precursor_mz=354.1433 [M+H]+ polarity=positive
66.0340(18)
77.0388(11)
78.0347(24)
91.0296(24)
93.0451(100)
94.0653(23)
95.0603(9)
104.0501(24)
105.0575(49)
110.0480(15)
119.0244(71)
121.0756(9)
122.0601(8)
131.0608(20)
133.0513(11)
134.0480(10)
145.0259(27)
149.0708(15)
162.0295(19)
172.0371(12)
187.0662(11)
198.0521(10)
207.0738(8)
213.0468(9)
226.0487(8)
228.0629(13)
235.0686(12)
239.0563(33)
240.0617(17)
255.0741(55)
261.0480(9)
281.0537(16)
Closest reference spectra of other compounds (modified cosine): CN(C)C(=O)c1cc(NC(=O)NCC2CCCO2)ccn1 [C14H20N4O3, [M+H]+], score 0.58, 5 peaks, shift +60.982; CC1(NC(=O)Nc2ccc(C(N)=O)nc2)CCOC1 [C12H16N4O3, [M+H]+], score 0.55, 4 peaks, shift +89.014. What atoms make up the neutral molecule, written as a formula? C17H18F3N3O2. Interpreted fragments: 255.0741 C12H10F3N2O+; 119.0244 C6H3N2O+; 93.0451 C5H5N2+. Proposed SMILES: CC(N)C(C)C(=O)Nc1ccc(Oc2ccc(C(F)(F)F)cc2)nc1. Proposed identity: 3-amino-2-methyl-N-{6-[4-(trifluoromethyl)phenoxy]pyridin-3-yl}butanamide. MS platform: Bruker timsTOF Pro 2. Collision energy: 60 eV. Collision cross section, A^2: 197.6.
